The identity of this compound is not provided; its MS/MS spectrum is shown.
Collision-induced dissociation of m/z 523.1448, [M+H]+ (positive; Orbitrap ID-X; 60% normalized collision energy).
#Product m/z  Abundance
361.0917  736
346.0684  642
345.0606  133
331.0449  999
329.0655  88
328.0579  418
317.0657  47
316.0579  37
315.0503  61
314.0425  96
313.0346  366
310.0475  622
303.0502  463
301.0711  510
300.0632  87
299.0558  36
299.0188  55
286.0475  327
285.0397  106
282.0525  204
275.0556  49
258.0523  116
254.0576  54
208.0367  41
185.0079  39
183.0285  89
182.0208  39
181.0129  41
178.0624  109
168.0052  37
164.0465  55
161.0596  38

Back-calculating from [M+H]+, 523.1448 - 1.0073 yields a neutral mass of 522.1375 Da.
Q: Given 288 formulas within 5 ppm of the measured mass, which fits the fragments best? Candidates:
C24H17F3N8O3 -0.1 ppm, 99%
C26H29ClFO6P +0.2 ppm, 100%
C21H22Cl2F2N10 +0.2 ppm, 90%
C24H26O13 +0.3 ppm, 100%
C26H20F6N2O3 -0.6 ppm, 99%
Tie-break: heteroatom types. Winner C24H26O13 (+0.3 ppm, RDBE 12); runner-up C26H29ClFO6P needs more element kinds.
Interpreting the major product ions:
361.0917 C18H17O8+, loss of an anhydrohexose (C6H10O5)
346.0684 C17H14O8+, loss of C7H13O5
331.0449 C16H11O8+, loss of C8H16O5
328.0579 C17H12O7+, loss of C7H15O6
310.0475 C17H10O6+, loss of C7H17O7
303.0502 C15H11O7+, loss of C9H16O6
301.0711 C16H13O6+, loss of C8H14O7
Metabolite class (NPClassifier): Shikimates and Phenylpropanoids / Isoflavonoids / Isoflavones
Most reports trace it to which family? Iridaceae
Matched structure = Iridin, C24H26O13, COc1cc(-c2coc3cc(OC4OC(CO)C(O)C(O)C4O)c(OC)c(O)c3c2=O)cc(O)c1OC
